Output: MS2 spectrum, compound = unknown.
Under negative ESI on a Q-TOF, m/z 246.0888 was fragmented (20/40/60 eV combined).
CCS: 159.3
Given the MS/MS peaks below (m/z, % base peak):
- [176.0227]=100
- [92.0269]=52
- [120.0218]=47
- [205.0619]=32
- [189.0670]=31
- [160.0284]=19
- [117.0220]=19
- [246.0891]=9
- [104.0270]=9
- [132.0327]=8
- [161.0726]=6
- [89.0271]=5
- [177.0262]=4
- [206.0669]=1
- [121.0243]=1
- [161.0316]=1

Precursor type [M-H]-; M(neutral) = 246.0888 + 1.0073 = 247.0961 Da.
Note: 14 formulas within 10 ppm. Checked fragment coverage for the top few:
C12H13N3O3 +1.6 ppm, 98%
C9H17ClF3NO +4.0 ppm, 88%
C8H17F3NO2P +4.8 ppm, 91%
C7H14ClN7O +5.0 ppm, 98%
C7H13F4N3O2 +6.8 ppm, 83%
Tie-break: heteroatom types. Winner C12H13N3O3 (+1.6 ppm, RDBE 8); runner-up C7H14ClN7O needs more element kinds.
Going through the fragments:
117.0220 C7H3NO-, loss of C5H9N2O2
89.0271 C6H3N-, loss of C6H9N2O3
Fragment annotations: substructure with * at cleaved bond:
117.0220 *NC(=O)c1ccc(*)cc1
The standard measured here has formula C12H13N3O3 and structure o1nc(C)c(NC(=O)c2ccc(OCC)cc2)n1.
